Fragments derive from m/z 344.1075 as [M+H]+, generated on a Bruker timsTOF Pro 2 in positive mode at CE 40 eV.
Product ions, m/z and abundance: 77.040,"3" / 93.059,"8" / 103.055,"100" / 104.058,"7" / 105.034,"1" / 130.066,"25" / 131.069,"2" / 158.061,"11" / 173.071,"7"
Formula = C17H17N3O3S
Smiles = CS(=O)(=O)N(Cc1ccccn1)Cc1coc(-c2ccccc2)n1
